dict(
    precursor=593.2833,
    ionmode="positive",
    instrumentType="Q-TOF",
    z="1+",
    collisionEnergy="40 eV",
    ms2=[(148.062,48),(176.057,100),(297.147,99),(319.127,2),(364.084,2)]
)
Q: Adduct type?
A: [2M+H]+
Q: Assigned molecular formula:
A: C15H16N6O
Q: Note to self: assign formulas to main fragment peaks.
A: 297.147 C15H17N6O+; 176.057 C7H6N5O+; 148.062 C6H6N5+
Q: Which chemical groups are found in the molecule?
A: amide; benzene ring
Q: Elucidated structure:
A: CCc1ccccc1NC(=O)CNc1nccn2cnnc12
Q: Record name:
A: N-(2-ethylphenyl)-2-({[1,2,4]triazolo[4,3-a]pyrazin-8-yl}amino)acetamide
